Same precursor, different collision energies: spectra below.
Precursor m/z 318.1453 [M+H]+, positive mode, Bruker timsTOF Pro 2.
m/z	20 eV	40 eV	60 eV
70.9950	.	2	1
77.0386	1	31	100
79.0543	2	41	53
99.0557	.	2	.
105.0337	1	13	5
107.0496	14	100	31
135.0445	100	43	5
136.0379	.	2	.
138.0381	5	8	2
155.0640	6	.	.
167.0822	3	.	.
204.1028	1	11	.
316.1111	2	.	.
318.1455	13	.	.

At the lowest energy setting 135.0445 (C8H7O2+) is the base peak; at the highest, 77.0386 (C6H5+) is.
{"fragments": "204.1028 C12H14NO2+, 135.0445 C8H7O2+, 107.0496 C7H7O+, 105.0337 C7H5O+, 79.0543 C6H7+, 77.0386 C6H5+", "formula": "C16H19N3O4", "smiles": "C1(Oc2cnn(C)c2)COCC1NC(=O)c1ccoc1C1CC1", "name": "2-cyclopropyl-N-[(3S,4S)-4-[(1-methyl-1H-pyrazol-4-yl)oxy]oxolan-3-yl]furan-3-carboxamide"}
